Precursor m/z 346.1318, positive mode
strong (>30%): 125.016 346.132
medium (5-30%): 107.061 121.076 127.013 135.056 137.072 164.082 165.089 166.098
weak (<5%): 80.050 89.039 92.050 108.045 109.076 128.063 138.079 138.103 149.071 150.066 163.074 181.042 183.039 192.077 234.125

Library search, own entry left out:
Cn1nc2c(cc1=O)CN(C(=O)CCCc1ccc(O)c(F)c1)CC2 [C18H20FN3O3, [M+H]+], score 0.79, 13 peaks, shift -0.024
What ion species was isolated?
[M+H]+
Neutral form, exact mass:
345.1244
Possible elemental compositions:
C18H20ClN3O2 (+0.3 ppm), C15H20FNO7 (+6.2 ppm), C12H25Cl2N3O4 (+6.7 ppm), C11H23NO11 (-7.5 ppm), C10H21ClFN5O5 (+8.7 ppm); 63 CHNOPSFCl formulas within 10 ppm
Give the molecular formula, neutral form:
C18H20ClN3O2
Elucidated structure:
Cn1nc2c(cc1=O)CN(C(=O)CCCc1ccccc1Cl)CC2
Instrument:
Bruker timsTOF Pro 2
Collision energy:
stepped 20/40/60 eV
CCS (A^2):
176.1
